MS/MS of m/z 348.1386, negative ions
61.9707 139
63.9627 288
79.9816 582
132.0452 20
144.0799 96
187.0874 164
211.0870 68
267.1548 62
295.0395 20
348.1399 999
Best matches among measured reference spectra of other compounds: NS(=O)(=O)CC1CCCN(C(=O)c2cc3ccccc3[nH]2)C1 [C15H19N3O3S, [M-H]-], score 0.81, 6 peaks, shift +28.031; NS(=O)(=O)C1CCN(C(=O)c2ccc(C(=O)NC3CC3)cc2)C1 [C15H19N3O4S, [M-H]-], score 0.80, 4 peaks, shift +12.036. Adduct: [M-H]-. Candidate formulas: C17H23N3O3S (-0.4 ppm), C19H24ClNO3 (+4.0 ppm), C10H20FN9O2S (+4.0 ppm), C15H28NO4PS (-5.1 ppm), C18H21F2N3S (+9.9 ppm); 60 CHNOPSFCl formulas within 10 ppm. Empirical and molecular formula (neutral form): C17H23N3O3S. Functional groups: amide, sulfonamide, benzene ring, indole, piperidine. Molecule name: [1-(4,5-dimethyl-1H-indole-2-carbonyl)piperidin-2-yl]methanesulfonamide. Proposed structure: Cc1ccc2[nH]c(C(=O)N3CCCCC3CS(N)(=O)=O)cc2c1C. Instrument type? Bruker timsTOF Pro 2. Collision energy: stepped 20/40/60 eV. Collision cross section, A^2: 184.6.
